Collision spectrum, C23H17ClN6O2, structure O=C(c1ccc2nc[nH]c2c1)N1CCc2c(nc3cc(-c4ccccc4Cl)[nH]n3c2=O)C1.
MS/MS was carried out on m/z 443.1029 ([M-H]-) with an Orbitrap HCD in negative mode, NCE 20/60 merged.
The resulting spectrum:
443.103 | 1.00 [C23H16ClN6O2-]
299.070 | 0.45 [C15H12ClN4O-]
117.046 | 0.32 [C7H5N2-]
242.037 | 0.24
271.064 | 0.21 [C15H12ClN2O-]
244.053 | 0.15
160.051 | 0.10 [C8H6N3O-]
297.054 | 0.09 [C15H10ClN4O-]
